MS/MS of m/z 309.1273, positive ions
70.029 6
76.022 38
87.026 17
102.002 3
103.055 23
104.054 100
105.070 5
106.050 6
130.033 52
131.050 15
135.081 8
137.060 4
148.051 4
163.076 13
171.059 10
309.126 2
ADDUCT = [M+H]+
NEUTRAL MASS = 308.1195
CANDIDATE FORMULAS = C15H20N2O3S (+1.8 ppm), C13H22F2N2S2 (+2.5 ppm), C17H21ClO3 (+6.8 ppm); 42 CHNOPSFCl formulas within 10 ppm
FORMULA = C15H20N2O3S
FRAGMENTS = 171.059 C7H11N2OS+, 163.076 C10H11O2+, 131.050 C9H7O+, 130.033 C5H8NOS+, 104.054 C4H10NS+, 103.055 C8H7+, 87.026 C4H7S+, 76.022 C2H6NS+
SMILES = COc1cccc2c1OCC(NC(=O)N1CCSCC1)C2
INSTRUMENT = Bruker timsTOF Pro 2
COLLISION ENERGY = 40 eV
CCS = 172.6
